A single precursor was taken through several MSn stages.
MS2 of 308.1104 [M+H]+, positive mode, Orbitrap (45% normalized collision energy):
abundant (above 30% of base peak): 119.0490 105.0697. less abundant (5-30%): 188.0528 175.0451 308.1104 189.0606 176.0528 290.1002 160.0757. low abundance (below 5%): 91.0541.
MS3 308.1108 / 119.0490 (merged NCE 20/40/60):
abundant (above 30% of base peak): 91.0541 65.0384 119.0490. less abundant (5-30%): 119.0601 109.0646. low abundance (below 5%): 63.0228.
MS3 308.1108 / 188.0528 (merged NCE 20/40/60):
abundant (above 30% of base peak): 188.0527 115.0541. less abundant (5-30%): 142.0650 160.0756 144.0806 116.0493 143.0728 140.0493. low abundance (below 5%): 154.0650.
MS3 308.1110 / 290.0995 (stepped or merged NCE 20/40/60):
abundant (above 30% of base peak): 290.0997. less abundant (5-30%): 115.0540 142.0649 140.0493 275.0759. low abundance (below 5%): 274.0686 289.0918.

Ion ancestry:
C19H18NOS+, minus C11H11NS gives C8H7O+
C19H18NOS+, minus C8H8O gives C11H10NS+
C19H18NOS+, minus H2O gives C19H16NS+
Q: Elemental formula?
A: C19H17NOS
Q: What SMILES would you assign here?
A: Cc1ccc(C(=O)CSc2cc(C)c3ccccc3n2)cc1
